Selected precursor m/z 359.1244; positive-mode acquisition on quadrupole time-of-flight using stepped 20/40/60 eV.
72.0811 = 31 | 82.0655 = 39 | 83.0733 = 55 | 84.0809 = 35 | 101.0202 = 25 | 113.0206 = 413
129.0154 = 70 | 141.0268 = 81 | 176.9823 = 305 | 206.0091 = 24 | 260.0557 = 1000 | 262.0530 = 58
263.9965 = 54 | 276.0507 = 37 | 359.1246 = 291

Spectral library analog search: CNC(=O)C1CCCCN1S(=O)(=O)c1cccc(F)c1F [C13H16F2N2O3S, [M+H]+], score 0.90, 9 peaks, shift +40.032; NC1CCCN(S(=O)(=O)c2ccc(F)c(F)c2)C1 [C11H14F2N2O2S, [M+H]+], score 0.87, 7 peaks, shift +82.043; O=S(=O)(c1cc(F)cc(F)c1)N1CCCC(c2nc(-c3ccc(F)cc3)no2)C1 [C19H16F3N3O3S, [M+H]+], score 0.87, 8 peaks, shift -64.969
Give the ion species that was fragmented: [M+H]+
What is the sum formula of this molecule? C16H20F2N2O3S
Annotate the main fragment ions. 260.0557 C11H12F2NO2S+; 176.9823 C6H3F2O2S+; 113.0206 C6H3F2+; 83.0733 C5H9N+; 82.0655 C5H8N+
Structure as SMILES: O=C(C1CCCCN1S(=O)(=O)c1cc(F)ccc1F)N1CCCC1
